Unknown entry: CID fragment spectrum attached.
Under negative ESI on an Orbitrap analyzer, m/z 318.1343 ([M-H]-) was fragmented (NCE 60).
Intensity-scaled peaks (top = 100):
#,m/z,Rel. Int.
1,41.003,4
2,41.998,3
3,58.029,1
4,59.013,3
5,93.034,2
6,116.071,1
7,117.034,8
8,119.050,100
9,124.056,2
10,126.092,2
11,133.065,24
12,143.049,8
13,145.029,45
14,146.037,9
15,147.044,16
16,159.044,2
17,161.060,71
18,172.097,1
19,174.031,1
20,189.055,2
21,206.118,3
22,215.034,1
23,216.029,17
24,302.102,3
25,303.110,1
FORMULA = C17H21NO5
SMILES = CCOCCCN1C(=O)C(O)=C(C(C)=O)C1c1ccc(O)cc1
